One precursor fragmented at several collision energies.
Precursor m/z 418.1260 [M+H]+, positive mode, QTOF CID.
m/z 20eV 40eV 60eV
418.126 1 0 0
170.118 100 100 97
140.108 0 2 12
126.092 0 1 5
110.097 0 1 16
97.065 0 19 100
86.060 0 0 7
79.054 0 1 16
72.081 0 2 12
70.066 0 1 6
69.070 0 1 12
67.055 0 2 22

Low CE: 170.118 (C9H16NO2+) most intense. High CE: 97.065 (C6H9O+) most intense.
Anyone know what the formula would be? C17H19ClF3N5O2
Give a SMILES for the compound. FC(F)(F)c1cc(Cl)ccc1-n1nnnc1CN1CCOC2(CCOCC2)C1
Title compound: 4-({1-[4-chloro-2-(trifluoromethyl)phenyl]-1H-1,2,3,4-tetrazol-5-yl}methyl)-1,9-dioxa-4-azaspiro[5.5]undecane
